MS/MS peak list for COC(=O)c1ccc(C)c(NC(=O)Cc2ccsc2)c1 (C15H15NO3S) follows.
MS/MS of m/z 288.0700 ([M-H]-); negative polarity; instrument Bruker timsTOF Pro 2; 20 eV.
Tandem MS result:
288.071 : 999; 256.043 : 100
190.051 : 185; 164.072 : 628
149.048 : 57; 122.991 : 465
97.011 : 76
